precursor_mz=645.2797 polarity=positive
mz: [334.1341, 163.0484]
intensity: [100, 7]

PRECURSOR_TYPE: [2M+Na]+
Neutral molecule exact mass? 311.1445
Which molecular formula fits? C15H19F2N3O2
Instrument: Bruker timsTOF Pro 2
CE: stepped 20/40/60 eV
Collision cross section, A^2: 242.3
